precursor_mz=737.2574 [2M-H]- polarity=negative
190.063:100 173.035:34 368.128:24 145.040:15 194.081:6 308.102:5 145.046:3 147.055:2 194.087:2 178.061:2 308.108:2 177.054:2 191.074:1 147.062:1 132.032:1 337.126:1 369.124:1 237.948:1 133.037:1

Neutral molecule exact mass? 369.1325. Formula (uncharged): C19H19N3O5. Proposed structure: COc1ccc(C(CC(=O)O)NC(=O)Cn2c(=O)[nH]c3ccccc32)cc1. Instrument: Bruker timsTOF Pro 2. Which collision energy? 60 eV. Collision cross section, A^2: 252.8.
